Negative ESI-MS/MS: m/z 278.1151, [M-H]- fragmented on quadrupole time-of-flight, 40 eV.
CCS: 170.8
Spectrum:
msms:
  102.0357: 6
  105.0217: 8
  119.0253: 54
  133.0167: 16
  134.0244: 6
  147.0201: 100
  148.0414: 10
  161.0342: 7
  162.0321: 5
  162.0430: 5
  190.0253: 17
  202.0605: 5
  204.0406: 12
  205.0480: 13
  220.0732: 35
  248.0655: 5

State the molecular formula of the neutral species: C13H17N3O4. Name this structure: 1-{[3-(3,4-dimethoxyphenyl)-1,2,4-oxadiazol-5-yl]amino}propan-2-ol. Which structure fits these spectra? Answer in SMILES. COc1ccc(-c2noc(NCC(C)O)n2)cc1OC.
